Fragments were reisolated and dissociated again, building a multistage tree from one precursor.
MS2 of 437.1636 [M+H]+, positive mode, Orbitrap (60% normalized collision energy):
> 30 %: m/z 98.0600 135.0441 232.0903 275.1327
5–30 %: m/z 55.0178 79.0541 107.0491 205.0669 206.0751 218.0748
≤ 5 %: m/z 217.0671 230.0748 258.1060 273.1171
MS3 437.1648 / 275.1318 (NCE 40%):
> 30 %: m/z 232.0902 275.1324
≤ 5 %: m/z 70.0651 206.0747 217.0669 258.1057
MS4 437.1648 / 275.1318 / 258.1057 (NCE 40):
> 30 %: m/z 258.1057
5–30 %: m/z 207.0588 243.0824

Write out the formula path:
C23H25N4O3S+, minus C9H6O3 gives C14H19N4S+, minus H3N gives C14H16N3S+
Chemical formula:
C23H24N4O3S
Molecule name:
1-(2,3-DIHYDRO-1,4-BENZODIOXINE-2-CARBONYL)-4-[5-(4-ETHYL-1,3-THIAZOL-2-YL)PYRIDIN-2-YL]PIPERAZINE
Compound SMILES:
CCc1csc(-c2ccc(N3CCN(C(=O)C4COc5ccccc5O4)CC3)nc2)n1
